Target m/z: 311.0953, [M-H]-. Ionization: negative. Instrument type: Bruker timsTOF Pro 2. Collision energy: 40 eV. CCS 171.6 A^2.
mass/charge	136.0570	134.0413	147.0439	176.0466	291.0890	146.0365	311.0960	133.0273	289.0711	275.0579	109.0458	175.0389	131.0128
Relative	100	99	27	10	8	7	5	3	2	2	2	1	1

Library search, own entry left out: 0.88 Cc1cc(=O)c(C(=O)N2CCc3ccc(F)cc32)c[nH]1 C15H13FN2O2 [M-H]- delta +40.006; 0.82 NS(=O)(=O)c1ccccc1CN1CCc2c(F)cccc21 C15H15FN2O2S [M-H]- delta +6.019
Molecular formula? C16H13FN4O2
Deduce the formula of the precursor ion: C16H12FN4O2-
Predicted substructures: amide; benzene ring; pyridine; pyrazole; aryl fluoride
Structure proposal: Cn1ncc2c(O)c(C(=O)N3CCc4ccc(F)cc43)cnc21
